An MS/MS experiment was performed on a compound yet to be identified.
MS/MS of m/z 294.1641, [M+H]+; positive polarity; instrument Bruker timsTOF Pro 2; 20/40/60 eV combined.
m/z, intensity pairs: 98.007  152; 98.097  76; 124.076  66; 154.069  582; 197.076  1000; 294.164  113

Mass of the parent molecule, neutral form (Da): 293.1562
Parent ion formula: C15H24N3OS+
Assign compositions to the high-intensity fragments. 197.076 C9H13N2OS+; 154.069 C8H12NS+; 98.007 C4H4NS+
Formula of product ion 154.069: C8H12NS+
Precursor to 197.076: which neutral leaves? C6H11N
Formula: C15H23N3OS
Double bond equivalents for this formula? 6
Functional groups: urea, thiazole
Structural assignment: C=CCN(CC=C)C(=O)NCc1csc(C(C)(C)C)n1
